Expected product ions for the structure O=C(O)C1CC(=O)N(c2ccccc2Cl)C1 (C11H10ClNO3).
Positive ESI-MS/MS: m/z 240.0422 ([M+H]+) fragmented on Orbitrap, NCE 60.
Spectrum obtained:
77.0381 94
95.0487 190
104.0490 50
105.0568 64
112.0069 22
130.0647 47
138.0100 46
140.0257 999
